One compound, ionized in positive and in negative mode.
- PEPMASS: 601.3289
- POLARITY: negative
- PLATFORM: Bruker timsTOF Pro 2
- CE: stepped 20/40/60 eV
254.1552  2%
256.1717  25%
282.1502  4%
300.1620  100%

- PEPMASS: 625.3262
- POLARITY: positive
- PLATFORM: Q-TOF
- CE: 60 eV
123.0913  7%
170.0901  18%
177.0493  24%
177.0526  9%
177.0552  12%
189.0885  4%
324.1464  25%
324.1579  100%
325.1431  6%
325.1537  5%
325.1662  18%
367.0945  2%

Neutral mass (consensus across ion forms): 301.1681 from 601.3289 as [2M-H]-; 301.1685 from 625.3262 as [2M+Na]+
- From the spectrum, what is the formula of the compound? C18H23NO3
- Note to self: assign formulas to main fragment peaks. from the [2M-H]- precursor, 300.1620 C18H22NO3-; 282.1502 C18H20NO2-; 256.1717 C17H22NO-
- Canonical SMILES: O=C(O)C1CCCC(C(=O)NCc2ccc(C3CC3)cc2)C1
- Identify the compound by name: 3-{[(4-cyclopropylphenyl)methyl]carbamoyl}cyclohexane-1-carboxylic acid
